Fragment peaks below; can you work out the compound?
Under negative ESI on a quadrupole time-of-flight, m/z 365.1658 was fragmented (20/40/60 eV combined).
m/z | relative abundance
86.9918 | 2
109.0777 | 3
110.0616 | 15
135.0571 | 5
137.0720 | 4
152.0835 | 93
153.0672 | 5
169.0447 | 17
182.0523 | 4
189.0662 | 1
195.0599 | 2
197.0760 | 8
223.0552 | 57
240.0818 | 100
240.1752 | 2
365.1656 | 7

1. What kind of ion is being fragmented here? [M-H]-
2. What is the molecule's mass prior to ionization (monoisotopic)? 366.1726
3. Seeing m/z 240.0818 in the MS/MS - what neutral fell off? C7H11NO
4. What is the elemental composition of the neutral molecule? C17H26N4O3S
5. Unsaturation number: 7
6. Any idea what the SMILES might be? n1c(O)cc(CCC)nc1SC(C)C(=O)NC(=O)NC1CCCCC1
7. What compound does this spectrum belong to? 1-cyclohexyl-3-{2-[(4-hydroxy-6-propylpyrimidin-2-yl)sulfanyl]propanoyl}urea
